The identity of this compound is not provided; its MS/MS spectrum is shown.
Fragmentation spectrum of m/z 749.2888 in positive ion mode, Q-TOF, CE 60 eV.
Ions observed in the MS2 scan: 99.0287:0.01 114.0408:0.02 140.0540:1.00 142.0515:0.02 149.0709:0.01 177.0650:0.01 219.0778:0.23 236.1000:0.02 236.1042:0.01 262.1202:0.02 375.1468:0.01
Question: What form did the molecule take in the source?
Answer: [2M+H]+
Question: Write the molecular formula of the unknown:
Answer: C18H22N4O3S
Question: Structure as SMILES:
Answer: CC(=O)Nc1cc(NC(C)=O)cc(C(=O)NC(C)c2sc(C)nc2C)c1
